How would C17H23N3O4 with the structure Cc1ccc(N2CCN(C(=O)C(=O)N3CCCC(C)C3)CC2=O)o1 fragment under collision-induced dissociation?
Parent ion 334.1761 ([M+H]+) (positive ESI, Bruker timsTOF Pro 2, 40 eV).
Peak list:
83.086/19% <C6H11+>
84.082/10% <C5H10N+>
98.097/15% <C6H12N+>
126.092/100% <C7H12NO+>
134.085/11% <C8H10N2+>
135.092/6% <C8H11N2+>
179.082/9% <C9H11N2O2+>
197.129/17% <C10H17N2O2+>
